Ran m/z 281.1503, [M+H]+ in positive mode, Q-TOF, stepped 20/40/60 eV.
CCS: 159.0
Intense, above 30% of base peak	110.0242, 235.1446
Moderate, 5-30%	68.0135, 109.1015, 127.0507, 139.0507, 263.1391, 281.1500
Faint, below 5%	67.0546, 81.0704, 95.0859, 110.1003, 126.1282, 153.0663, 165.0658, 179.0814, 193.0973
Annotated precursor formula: C14H21N2O4+. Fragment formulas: 263.1391 C14H19N2O3+, 235.1446 C13H19N2O2+, 110.0242 C5H4NO2+. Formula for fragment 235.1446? C13H19N2O2+. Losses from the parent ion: H2O (water) to 263.1391, CH2O2 (formic acid (or H2O + CO)) to 235.1446. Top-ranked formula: C14H20N2O4. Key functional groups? carboxylic acid; amide; piperidine. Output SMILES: Cc1ocnc1C(=O)N1CCCC(C(C)(C)C(=O)O)C1.
